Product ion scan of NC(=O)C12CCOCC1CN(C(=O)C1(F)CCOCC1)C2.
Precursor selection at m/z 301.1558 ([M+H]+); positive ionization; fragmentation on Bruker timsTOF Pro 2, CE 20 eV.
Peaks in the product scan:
strong (>30%): 183.113 251.139 281.150 301.156
medium (5-30%): 236.128 256.134
weak (<5%): 171.112
CCS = 162.0
